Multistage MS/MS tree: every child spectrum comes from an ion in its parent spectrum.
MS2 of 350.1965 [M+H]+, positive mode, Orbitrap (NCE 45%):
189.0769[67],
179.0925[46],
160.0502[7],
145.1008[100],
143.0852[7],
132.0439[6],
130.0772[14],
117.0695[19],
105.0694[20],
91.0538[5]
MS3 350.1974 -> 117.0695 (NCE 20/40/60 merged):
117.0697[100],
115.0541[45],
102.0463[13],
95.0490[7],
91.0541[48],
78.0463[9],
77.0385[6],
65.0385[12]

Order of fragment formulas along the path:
C20H24N5O+ -(C11H15N5O)-> C9H9+
FORMULA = C20H23N5O
SMILES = Cc1cc(C)n2nc(CC(=O)N3CCCC3c3ccccc3C)nc2n1
